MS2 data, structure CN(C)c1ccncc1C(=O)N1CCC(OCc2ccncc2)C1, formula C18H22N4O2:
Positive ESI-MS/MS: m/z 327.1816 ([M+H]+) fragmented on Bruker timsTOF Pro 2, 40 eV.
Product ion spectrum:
strong (>30%): 149.0714 [C8H9N2O+]
medium (5-30%): 121.0764 [C7H9N2+] 151.0871 [C8H11N2O+] 133.0763 [C8H9N2+]
weak (<5%): 92.0495 [C6H6N+] 94.0653 [C6H8N+] 119.0607 [C7H7N2+]
